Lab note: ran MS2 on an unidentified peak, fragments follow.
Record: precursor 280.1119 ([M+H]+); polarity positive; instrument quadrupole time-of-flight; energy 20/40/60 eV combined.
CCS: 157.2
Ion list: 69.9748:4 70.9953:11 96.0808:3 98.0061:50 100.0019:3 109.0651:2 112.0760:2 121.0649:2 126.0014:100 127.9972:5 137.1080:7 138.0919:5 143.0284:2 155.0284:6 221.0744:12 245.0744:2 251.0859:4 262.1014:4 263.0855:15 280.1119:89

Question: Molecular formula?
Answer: C13H17N3O2S
Question: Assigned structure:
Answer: Cc1cc(C(=O)N2CCC3NC(=O)CCC3C2)ns1
